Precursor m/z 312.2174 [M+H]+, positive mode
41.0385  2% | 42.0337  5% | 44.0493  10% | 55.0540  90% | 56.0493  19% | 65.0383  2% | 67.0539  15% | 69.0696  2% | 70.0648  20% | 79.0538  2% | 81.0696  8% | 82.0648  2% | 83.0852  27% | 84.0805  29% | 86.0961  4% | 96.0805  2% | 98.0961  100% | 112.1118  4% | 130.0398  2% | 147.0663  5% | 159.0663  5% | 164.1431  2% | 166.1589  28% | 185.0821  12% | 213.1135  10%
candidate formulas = C10H29N7O2S (-0.7 ppm), C15H31F2NOS (+2.2 ppm), C18H25N5 (-2.8 ppm), C12H30ClN5O2 (+4.2 ppm), C11H30N5O3P (+4.8 ppm); 7 CHNOPSFCl formulas within 5 ppm
formula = C18H25N5
fragments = 166.1589 C11H20N+, 98.0961 C6H12N+, 84.0805 C5H10N+, 83.0852 C6H11+, 70.0648 C4H8N+, 67.0539 C5H7+, 56.0493 C3H6N+, 55.0540 C4H7+
smiles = c1cc2c(NC3CCN(CC4CCCC4)CC3)ncnc2cn1
instrument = Orbitrap ID-X
collision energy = NCE 60%
